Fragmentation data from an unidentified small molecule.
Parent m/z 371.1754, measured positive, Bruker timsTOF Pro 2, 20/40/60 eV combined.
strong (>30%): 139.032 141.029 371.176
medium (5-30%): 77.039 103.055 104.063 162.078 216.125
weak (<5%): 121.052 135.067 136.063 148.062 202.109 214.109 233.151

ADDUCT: [M+H]+
NEUTRAL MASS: 370.1673
FRAGMENTS: 216.125 C11H14N5+, 139.032 C8H8Cl+, 104.063 C8H8+, 103.055 C8H7+, 77.039 C6H5+
FORMULA: C19H23ClN6
RDBE: 11
SMILES: Cc1ccc(CNCC2CCCN(c3nccn4cnnc34)C2)c(Cl)c1
